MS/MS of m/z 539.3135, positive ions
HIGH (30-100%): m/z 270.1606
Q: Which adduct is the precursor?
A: [2M+H]+
Q: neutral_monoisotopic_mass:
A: 269.1528
Q: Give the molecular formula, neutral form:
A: C16H19N3O
Q: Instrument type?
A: Bruker timsTOF Pro 2
Q: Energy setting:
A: 40 eV
Q: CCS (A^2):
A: 269.6
